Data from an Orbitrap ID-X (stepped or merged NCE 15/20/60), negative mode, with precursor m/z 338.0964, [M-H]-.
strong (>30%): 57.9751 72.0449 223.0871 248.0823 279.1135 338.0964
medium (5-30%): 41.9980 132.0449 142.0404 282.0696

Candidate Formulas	C10H18F5N3O2S (-0.9 ppm), C7H17ClF3N7O3 (+1.0 ppm), C18H17N3O2S (-1.4 ppm), C14H20ClF2NO4 (-3.6 ppm); 37 CHNOPSFCl formulas within 5 ppm
Formula	C18H17N3O2S
Fragments	282.0696 C15H12N3OS-, 223.0871 C14H11N2O-, 132.0449 C8H6NO-, 72.0449 C3H6NO-, 57.9751 CNS-, 41.9980 CNO-
Diagnostic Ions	41.9980 = cyanate
Smiles	CCC(=O)NC(=S)Nc1ccc(-c2nc3cc(C)ccc3o2)cc1
